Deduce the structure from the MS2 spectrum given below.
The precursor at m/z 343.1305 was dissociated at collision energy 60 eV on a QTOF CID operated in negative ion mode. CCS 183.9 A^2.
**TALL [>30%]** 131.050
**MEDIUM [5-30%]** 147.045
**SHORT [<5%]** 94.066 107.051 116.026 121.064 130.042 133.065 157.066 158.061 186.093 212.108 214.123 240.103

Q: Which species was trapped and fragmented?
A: [M-H]-
Q: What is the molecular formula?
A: C18H20N2O5
Q: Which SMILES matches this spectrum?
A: CNC(=O)C1CCC(C(=O)O)N(C(=O)c2coc3c(C)cccc23)C1
